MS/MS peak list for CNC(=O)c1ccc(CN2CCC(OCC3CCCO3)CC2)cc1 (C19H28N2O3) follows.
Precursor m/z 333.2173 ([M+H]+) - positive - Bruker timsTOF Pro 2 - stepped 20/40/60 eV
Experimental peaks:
Tall (>30%): m/z 120.081; 148.076; 333.218
Medium (5-30%): m/z 231.150
Short (<5%): m/z 77.039; 82.065; 90.047; 91.054; 107.050; 118.042; 119.073
CCS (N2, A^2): 190.8
